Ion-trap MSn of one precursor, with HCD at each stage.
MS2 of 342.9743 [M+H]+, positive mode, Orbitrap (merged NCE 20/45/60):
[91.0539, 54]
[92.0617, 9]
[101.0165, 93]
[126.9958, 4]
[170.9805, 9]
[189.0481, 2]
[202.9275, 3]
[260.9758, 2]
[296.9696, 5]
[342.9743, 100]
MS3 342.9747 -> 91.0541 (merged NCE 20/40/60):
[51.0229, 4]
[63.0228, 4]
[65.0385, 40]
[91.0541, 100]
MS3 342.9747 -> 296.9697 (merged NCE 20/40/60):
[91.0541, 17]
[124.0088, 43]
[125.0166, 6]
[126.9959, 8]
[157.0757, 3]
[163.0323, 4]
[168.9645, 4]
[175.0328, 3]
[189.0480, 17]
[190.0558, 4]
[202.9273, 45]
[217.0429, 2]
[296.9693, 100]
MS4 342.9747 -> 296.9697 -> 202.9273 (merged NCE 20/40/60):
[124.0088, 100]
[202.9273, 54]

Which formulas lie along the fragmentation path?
C12H12BrN2O3S+ -(C5H5BrN2O3S)-> C7H7+
C12H12BrN2O3S+ -(CH2O2)-> C11H10BrN2OS+
{"formula": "C12H11BrN2O3S", "smiles": "C12CC3C(OC(=O)C3C1C(=O)Nc1nccs1)C2Br"}
